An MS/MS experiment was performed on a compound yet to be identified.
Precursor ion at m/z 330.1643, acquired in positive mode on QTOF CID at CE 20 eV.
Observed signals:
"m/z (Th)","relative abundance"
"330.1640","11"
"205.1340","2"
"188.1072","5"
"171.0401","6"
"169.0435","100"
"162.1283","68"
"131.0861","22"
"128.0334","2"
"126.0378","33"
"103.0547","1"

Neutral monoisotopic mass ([M+H]+): 330.1643 - 1.0073 = 329.1570 Da
Taking C18H23N3OS from the 40 candidates at 10 ppm (+2.6 ppm error, RDBE 9).
Peak-by-peak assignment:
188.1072 C12H14NO+, loss of C6H10N2S
169.0435 C7H9N2OS+, loss of C11H15N
162.1283 C11H16N+, loss of C7H8N2OS
131.0861 C10H11+, loss of C8H13N3OS
126.0378 C6H8NS+, loss of C12H16N2O
Cleaved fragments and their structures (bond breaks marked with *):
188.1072 *C(=O)N(C)CC1(c2ccccc2)CC1
169.0435 *C(=O)NC(C)c1nc(C)cs1
162.1283 *N(C)CC1(c2ccccc2)CC1
131.0861 *CC1(c2ccccc2)CC1
Final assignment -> 3-methyl-1-[1-(4-methyl-1,3-thiazol-2-yl)ethyl]-3-[(1-phenylcyclopropyl)methyl]urea, C18H23N3OS, Cc1csc(C(C)NC(=O)N(C)CC2(c3ccccc3)CC2)n1
Other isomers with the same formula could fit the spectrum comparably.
